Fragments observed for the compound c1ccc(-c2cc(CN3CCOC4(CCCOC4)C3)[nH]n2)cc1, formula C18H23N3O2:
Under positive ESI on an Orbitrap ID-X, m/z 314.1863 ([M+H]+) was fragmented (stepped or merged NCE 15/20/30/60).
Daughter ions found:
56.0492:3[C3H6N+] 74.0597:9[C3H8NO+] 97.0646:14[C6H9O+] 128.0617:28 129.0695:23 145.0644:6 155.0599:3[C10H7N2+] 157.0756:84[C10H9N2+] 158.1174:5[C8H16NO2+] 175.0865:9[C10H11N2O+] 230.1289:18[C13H16N3O+] 314.1861:100[C18H24N3O2+]
